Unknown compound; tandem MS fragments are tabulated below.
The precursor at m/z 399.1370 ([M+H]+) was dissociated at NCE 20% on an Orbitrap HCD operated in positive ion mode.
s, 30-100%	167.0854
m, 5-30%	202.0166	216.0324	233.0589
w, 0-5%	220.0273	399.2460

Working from [M+H]+: M = 399.1370 - 1.0073 = 398.1297 Da.
Elemental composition C21H22N2O4S (-0.8 ppm, RDBE 12), picked from 88 formulas within 5 ppm.
Product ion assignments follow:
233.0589 C8H13N2O4S+, loss of C13H10
216.0324 C8H10NO4S+, loss of C13H13N
202.0166 C7H8NO4S+, loss of C14H15N
167.0854 C13H11+, loss of C8H12N2O4S
The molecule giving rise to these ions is Cc1oc(C)c(S(N)(=O)=O)c1C(=O)N(C)Cc1ccccc1-c1ccccc1 (C21H22N2O4S).
